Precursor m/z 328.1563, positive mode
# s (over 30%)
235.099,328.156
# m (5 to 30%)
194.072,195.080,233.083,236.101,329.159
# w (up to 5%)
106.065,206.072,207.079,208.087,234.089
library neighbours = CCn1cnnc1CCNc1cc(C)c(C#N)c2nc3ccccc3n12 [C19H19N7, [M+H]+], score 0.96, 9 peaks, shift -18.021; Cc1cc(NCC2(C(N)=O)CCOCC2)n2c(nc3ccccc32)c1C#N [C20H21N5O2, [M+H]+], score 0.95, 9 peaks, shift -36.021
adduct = [M+H]+
formula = C20H17N5
precursor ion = C20H18N5+
fragments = 235.099 C14H11N4+, 234.089 C14H10N4+, 233.083 C14H9N4+, 208.087 C13H10N3+, 207.079 C13H9N3+, 195.080 C12H9N3+, 194.072 C12H8N3+, 106.065 C7H8N+
groups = nitrile, benzene ring, pyridine, imidazole
smiles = Cc1cc(NCCc2ccccn2)n2c(nc3ccccc32)c1C#N
instrument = Bruker timsTOF Pro 2
collision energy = stepped 20/40/60 eV
ccs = 178.3
